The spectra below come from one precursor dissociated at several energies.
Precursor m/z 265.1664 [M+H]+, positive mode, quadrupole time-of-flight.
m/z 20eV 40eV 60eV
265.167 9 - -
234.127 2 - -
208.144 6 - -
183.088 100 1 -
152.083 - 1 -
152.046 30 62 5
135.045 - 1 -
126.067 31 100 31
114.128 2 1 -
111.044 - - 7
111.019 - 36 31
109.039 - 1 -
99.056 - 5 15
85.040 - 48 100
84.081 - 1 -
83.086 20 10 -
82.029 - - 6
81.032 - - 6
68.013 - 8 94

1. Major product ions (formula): 183.088 C7H11N4O2+; 152.046 C6H6N3O2+; 126.067 C5H8N3O+; 99.056 C4H7N2O+; 83.086 C6H11+
2. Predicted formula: C13H20N4O2
3. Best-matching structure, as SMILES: COc1cc(NC(=O)N(C)C(C)C2(C)CC2)ncn1
4. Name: 1-(6-methoxypyrimidin-4-yl)-3-methyl-3-[1-(1-methylcyclopropyl)ethyl]urea
